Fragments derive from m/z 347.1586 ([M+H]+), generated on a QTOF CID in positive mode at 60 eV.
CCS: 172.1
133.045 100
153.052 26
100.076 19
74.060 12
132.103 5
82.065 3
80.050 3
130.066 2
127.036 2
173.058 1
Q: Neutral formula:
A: C16H21F3N2O3
Q: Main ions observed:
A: 153.052 C9H7F2+, 100.076 C5H10NO+, 74.060 C3H8NO+
Q: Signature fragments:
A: 100.076 = methylene-morpholinium
Q: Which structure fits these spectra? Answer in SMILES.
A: COCC1CN(C(=O)NC(C)c2ccccc2C(F)(F)F)CCO1
